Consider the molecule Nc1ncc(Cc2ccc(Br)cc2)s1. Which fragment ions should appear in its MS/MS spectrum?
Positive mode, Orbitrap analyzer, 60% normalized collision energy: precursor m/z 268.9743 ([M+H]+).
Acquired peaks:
Product m/z = 59.9903 89.0386 90.0464 130.0652 131.0731 147.0265 168.9648 190.0562 268.9748
abundance = 2 5 19 8 4 3 100 2 4
assignment = - [C7H5+] [C7H6+] - - - [C7H6Br+] [C10H10N2S+] [C10H10BrN2S+]
